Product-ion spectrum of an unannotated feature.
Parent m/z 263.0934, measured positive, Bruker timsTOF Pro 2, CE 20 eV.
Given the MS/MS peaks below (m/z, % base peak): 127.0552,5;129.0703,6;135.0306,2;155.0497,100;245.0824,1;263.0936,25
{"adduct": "[M+H]+", "neutral_mass": "262.0855", "precursor_ion": "C15H11N4O+", "formula": "C15H10N4O", "rdbe": "13", "groups": "aniline nitrogen; nitrile; benzene ring; pyrazole", "smiles": "N#Cc1cnn(C(=O)c2ccc3ccccc3c2)c1N"}
